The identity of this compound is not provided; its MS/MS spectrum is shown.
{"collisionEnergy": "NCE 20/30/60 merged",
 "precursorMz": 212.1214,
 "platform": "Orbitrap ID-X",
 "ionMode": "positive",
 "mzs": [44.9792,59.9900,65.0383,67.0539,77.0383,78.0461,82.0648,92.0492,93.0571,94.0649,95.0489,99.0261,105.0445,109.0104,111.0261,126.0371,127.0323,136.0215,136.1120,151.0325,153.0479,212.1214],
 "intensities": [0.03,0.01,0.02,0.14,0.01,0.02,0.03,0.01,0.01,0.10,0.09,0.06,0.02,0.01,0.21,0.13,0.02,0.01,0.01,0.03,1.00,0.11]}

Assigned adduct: [M+H]+. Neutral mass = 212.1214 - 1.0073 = 211.1141 Da.
5 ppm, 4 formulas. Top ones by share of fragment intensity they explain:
C10H17N3S -0.9 ppm, 96%
C9H19ClFNO +1.0 ppm, 51%
C7H15F2N3O2 +4.2 ppm, 1%
Discriminating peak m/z 126.0371: C10H17N3S explains as C6H8NS+; C9H19ClFNO has no candidate.
Of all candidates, C10H17N3S explains the product ions best (-0.9 ppm, RDBE 4).
Candidate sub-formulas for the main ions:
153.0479 C7H9N2S+, loss of C3H9N
151.0325 C7H7N2S+, loss of C3H11N
126.0371 C6H8NS+, loss of C4H10N2
82.0648 C5H8N+, loss of C5H10N2S
67.0539 C5H7+, loss of C5H11N3S
For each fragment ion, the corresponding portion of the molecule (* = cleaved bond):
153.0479 *C1CCc2nc(N)sc2C1
151.0325 *C1CCc2nc(N)sc2C1
The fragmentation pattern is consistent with CCCNC1CCc2nc(N)sc2C1, formula C10H17N3S.
